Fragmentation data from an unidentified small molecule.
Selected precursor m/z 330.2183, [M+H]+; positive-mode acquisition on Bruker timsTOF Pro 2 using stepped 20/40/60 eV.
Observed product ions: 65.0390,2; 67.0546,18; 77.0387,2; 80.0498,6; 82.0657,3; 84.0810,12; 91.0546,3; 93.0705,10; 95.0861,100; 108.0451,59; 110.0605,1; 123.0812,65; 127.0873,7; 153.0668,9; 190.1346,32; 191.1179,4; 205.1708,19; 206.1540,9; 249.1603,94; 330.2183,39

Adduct [M+H]+ -> M = 330.2183 - 1.0073 = 329.2110 Da
Neutral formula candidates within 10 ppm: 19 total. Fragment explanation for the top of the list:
C19H27N3O2 +2.1 ppm, 100%
C17H32NO3P -2.9 ppm, 98%
C14H28ClN7 +4.7 ppm, 76%
C12H24FN9O +6.8 ppm, 98%
A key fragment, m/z 127.0873, matches C6H11N2O+ derived from C19H27N3O2 and has no counterpart in C17H32NO3P.
Assigned: C19H27N3O2; ppm error +2.1; rings + double bonds 8.
Fragment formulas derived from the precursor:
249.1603 C14H21N2O2+, loss of C5H7N
205.1708 C13H21N2+, loss of C6H7NO2
190.1346 C11H16N3+, loss of C8H12O2
123.0812 C8H11O+, loss of C11H17N3O
108.0451 C6H6NO+, loss of C13H22N2O
95.0861 C7H11+, loss of C12H17N3O2
67.0546 C5H7+, loss of C14H21N3O2
Which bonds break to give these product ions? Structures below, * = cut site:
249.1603 *C(=O)NCC1CCCN1C(=O)C12CCCCC1C2
123.0812 *C(=O)C12CCCCC1C2
108.0451 *C(=O)c1cccn1C
95.0861 *C12CCCCC1C2
Solution: N-[(1-{bicyclo[4.1.0]heptane-1-carbonyl}pyrrolidin-2-yl)methyl]-1-methyl-1H-pyrrole-2-carboxamide (C19H27N3O2), SMILES Cn1cccc1C(=O)NCC1CCCN1C(=O)C12CCCCC1C2.
